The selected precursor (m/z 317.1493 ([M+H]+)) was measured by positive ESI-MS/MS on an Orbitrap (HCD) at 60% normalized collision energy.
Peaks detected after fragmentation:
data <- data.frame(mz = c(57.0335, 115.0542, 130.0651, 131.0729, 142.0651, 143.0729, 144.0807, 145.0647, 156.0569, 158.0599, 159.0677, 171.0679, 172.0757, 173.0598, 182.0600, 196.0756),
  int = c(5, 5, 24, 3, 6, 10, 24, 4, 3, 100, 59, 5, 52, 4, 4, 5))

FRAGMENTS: 172.0757 C11H10NO+; 159.0677 C10H9NO+; 158.0599 C10H8NO+; 144.0807 C10H10N+; 143.0729 C10H9N+; 142.0651 C10H8N+; 130.0651 C9H8N+; 57.0335 C3H5O+
FORMULA: C17H20N2O4
RDBE: 9
SMILES: COC(=O)COc1ccc(NC(=O)C(C)CN)c2ccccc12
